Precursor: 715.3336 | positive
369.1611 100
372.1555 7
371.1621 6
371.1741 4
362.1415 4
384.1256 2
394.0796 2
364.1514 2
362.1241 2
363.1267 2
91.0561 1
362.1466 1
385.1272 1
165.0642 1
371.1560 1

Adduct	[2M+Na]+
Neutral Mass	346.1715
Formula	C19H26N2O2S
Smiles	CSC1CCCC1N(C)C(=O)c1ccc2c(c1)CCCN2C(C)=O
Instrument	Bruker timsTOF Pro 2
Collision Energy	60 eV
Ccs	267.2
